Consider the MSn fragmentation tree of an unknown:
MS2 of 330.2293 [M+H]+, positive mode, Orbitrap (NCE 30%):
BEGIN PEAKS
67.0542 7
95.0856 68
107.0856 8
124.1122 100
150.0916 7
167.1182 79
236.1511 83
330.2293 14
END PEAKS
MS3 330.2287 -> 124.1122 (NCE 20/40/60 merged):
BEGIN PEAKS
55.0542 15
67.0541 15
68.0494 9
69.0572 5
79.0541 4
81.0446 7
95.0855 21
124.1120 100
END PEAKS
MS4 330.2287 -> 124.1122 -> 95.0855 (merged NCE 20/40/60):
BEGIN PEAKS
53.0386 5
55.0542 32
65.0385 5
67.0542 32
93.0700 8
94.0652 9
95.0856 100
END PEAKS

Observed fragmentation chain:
C18H28N5O+ -(C10H14N4O)-> C8H14N+ -(CH3N)-> C7H11+
MolecularFormula: C18H27N5O
Any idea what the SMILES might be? O=C(NC1CCCC12CC2)N1CC(Cn2cnnc2)C2(CCC2)C1
